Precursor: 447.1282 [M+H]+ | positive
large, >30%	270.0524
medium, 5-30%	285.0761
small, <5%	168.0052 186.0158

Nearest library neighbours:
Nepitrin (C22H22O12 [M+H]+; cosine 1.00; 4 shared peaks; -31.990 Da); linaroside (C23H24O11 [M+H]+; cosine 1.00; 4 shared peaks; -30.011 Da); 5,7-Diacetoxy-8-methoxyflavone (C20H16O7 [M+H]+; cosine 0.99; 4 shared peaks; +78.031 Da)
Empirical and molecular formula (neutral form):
C22H22O10
Determine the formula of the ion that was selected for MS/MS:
C22H23O10+
Observed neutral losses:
C6H10O5 (an anhydrohexose) to 285.0761
Write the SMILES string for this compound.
COc1c(OC2OC(CO)C(O)C(O)C2O)cc2oc(-c3ccccc3)cc(=O)c2c1O
Name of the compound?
Oroxylin 7-O-glucoside
Which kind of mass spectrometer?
Orbitrap ID-X
Energy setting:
NCE 60
